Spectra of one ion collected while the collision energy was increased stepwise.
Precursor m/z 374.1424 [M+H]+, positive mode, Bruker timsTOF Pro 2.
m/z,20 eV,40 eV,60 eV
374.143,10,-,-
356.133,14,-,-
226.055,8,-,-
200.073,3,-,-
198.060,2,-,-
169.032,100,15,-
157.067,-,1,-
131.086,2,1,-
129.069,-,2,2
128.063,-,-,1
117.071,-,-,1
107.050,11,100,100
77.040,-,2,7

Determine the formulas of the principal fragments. 356.133 C20H22NO3S+, 169.032 C8H9O2S+. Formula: C20H23NO4S. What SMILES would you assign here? CN(Cc1ccc(S(C)(=O)=O)cc1)C(=O)C1(O)CCc2ccccc2C1.
